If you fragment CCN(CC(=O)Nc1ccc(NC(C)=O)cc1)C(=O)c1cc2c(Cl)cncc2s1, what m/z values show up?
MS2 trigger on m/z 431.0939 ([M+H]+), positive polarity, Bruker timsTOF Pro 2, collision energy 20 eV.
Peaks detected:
181.9828; I=7
195.9627; I=10
253.0203; I=30
281.0155; I=100
431.0947; I=6
